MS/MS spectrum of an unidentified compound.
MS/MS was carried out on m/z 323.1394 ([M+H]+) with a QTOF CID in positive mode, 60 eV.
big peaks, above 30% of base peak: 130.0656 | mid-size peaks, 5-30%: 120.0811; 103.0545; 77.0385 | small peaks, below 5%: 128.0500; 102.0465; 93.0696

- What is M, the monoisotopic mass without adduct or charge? 322.1317
- What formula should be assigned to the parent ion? C19H19N2O3+
- Which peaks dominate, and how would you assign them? 130.0656 C9H8N+; 128.0500 C9H6N+; 120.0811 C8H10N+; 103.0545 C8H7+; 77.0385 C6H5+
- Which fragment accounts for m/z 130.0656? C9H8N+
- Loss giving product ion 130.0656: C10H11NO3
- Any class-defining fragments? 130.0656 = indolylmethyl (quinolinium), 120.0811 = phenylalanine immonium, 77.0385 = phenyl
- Which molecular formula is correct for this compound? C19H18N2O3
- Sum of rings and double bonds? 12
- Compound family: Organic acids and derivatives / Carboxylic acids and derivatives
- functional_groups: carboxylic acid, amide, benzene ring, indole
- Canonical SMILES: c1ccccc1CC(NC(=O)Cc1c[nH]c2ccccc12)C(=O)O
- Which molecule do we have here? indole-3-acetyl-phenylalanine
